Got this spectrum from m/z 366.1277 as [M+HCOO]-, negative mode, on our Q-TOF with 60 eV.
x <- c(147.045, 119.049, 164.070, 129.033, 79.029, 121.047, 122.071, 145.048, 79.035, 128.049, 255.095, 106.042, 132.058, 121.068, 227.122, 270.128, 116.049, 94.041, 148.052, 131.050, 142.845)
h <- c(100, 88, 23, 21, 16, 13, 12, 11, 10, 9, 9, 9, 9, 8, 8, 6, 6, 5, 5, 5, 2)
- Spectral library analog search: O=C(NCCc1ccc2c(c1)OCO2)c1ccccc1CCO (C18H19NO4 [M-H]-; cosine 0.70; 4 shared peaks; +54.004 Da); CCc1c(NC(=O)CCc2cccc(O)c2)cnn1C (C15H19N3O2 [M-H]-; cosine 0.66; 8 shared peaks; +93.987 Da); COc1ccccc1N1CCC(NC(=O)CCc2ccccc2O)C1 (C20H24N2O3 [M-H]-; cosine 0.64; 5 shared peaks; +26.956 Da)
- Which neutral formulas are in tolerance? C16H17F2N3O2 (+1.9 ppm), C16H20FN3OS (-5.0 ppm), C13H24ClN3O2S (+5.4 ppm); 41 CHNOPSFCl formulas within 10 ppm
- Which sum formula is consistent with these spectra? C16H17F2N3O2
- 2D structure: CC(NC(=O)CCc1cccc(OC(F)F)c1)c1cnccn1
